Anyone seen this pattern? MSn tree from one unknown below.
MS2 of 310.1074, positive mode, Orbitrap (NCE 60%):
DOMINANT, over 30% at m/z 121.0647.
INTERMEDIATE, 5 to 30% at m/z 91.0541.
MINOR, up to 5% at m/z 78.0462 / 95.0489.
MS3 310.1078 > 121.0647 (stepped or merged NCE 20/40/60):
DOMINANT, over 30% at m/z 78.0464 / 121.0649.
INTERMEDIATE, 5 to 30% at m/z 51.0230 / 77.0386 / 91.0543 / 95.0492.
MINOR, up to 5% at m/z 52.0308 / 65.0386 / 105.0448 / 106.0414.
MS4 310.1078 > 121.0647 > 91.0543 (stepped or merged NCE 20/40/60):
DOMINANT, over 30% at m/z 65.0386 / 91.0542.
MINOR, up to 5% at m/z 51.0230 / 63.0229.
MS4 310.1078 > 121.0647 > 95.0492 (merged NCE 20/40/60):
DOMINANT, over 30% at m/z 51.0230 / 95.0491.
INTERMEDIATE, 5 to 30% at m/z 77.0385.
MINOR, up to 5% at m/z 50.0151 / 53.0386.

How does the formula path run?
C18H16NO4+ -(C10H7NO3)-> C8H9O+ -(CH2O)-> C7H7+
C18H16NO4+ -(C10H7NO3)-> C8H9O+ -(C2H2)-> C6H7O+
Q: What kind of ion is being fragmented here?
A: [M+H]+
Q: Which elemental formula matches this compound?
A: C18H15NO4
Q: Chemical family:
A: Quinolines and derivatives / 1-benzylquinolines
Q: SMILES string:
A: COc1ccc(Cn2cc(C(=O)O)c(=O)c3ccccc32)cc1
Q: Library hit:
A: BQCA
